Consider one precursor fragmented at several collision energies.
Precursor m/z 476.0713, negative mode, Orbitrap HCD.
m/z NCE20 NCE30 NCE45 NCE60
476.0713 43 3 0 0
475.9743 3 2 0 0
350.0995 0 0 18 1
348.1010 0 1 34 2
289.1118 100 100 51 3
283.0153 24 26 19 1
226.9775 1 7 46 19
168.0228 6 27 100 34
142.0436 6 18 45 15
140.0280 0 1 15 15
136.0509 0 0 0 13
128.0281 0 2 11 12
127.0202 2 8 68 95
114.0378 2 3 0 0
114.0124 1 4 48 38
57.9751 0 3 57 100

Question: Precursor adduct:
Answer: [M-H]-
Question: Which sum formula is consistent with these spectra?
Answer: C21H21Cl2N5O2S
Question: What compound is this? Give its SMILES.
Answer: CC(NC(=O)CSc1nnc(CC(=O)Nc2ccc(Cl)c(Cl)c2)n1C)c1ccccc1
